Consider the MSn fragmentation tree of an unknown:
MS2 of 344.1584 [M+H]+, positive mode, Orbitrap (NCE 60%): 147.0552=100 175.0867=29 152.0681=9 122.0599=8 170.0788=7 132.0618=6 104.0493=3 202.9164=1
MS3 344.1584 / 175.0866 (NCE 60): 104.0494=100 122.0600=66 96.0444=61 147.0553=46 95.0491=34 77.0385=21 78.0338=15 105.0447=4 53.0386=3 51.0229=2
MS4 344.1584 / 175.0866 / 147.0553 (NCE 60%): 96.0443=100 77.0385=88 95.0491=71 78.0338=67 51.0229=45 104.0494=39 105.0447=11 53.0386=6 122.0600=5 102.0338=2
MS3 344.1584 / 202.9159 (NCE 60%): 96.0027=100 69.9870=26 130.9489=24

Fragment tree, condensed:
C16H21F3N3O2+, minus C6H10F3NO gives C10H11N2O+, minus C2H4 gives C8H7N2O+
State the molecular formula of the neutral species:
C16H20F3N3O2
Molecular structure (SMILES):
O=C(Nc1ccc(C2CCC2)cn1)N1CCC(O)(C(F)(F)F)CC1
